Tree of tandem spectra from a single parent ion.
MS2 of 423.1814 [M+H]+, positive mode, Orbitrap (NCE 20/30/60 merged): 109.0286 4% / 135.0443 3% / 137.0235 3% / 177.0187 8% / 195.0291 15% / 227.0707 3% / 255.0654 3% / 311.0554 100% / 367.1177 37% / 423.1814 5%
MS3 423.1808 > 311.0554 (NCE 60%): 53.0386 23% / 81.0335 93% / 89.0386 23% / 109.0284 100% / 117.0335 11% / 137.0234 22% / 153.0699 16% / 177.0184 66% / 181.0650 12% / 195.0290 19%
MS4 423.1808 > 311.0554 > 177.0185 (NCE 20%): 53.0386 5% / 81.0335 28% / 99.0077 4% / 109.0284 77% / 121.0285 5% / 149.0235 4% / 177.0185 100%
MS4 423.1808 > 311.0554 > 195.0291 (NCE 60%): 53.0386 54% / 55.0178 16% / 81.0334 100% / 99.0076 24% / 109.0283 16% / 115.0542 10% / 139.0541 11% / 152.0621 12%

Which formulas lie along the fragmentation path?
C25H27O6+ -(C8H16)-> C17H11O6+
- From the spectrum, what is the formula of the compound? C25H26O6
- Name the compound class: Isoflavans
- 2D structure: c1(=O)c(-c2ccc(O)c(O)c2)coc2c(CC=C(C)C)c(O)c(CC=C(C)C)c(O)c12
- Identified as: 6,8-Diprenylorobol
- Common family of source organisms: Fabaceae
